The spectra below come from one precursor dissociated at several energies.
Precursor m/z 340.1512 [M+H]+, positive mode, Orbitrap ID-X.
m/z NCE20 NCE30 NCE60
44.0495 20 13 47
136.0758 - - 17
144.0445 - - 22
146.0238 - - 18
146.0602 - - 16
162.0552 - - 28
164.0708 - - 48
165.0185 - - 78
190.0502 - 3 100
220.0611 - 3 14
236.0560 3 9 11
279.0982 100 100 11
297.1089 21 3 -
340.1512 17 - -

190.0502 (C10H8NO3+) becomes the base peak at high energy, while 279.0982 (C13H15N2O5+) holds that role at low energy.
fragments	279.0982 C13H15N2O5+, 220.0611 C11H10NO4+, 190.0502 C10H8NO3+, 164.0708 C9H10NO2+, 162.0552 C9H8NO2+, 146.0602 C9H8NO+, 144.0445 C9H6NO+, 136.0758 C8H10NO+
formula	C15H21N3O6
smiles	O=C(NCCO)c1cc(C(=O)NCCO)cc(C(=O)NCCO)c1
